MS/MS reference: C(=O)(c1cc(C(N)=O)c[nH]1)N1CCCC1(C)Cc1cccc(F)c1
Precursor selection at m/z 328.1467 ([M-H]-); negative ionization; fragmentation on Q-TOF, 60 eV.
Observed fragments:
108.0330 100
66.0355 63
109.0432 53
91.0310 19
152.0467 5
218.0928 4
136.0267 3
